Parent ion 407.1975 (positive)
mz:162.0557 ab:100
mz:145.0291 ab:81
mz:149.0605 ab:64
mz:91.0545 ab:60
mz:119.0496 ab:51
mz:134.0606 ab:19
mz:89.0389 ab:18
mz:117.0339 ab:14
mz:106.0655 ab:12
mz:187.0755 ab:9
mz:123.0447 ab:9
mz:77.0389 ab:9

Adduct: [M+H]+
Neutral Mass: 406.1893
Formula: C24H26N2O4
Fragments: 162.0557 C9H8NO2+, 149.0605 C9H9O2+, 145.0291 C9H5O2+, 134.0606 C8H8NO+, 119.0496 C8H7O+, 117.0339 C8H5O+, 91.0545 C7H7+, 89.0389 C7H5+
Diagnostic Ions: 91.0545 = benzyl/tropylium; 77.0389 = phenyl
Groups: amide; benzene ring
Smiles: NC(=O)Cc1ccc(C(=O)N2Cc3cc4c(cc3C3(CCCC3)C2)OCCO4)cc1
Instrument: Bruker timsTOF Pro 2
Collision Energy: 60 eV
Ccs: 205.1
